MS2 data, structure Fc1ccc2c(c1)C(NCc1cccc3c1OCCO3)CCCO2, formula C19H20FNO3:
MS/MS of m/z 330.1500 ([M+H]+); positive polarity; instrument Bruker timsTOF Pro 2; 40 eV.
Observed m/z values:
strong, > 30 %: m/z 109.045	137.077	149.060	165.072
medium, 5–30 %: m/z 117.071	125.040	137.041
weak, ≤ 5 %: m/z 147.061
CCS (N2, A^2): 174.2
